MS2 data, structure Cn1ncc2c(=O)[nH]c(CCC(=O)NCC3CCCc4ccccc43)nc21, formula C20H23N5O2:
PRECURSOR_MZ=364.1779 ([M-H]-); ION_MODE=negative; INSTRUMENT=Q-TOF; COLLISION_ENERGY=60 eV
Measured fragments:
strong (>30%): 175.063 [C8H7N4O-]
medium (5-30%): 160.039 162.055 148.040 79.031 163.062 [C7H7N4O-] 177.078 [C8H9N4O-] 120.044 203.057 [C9H7N4O2-]
CCS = 190.9
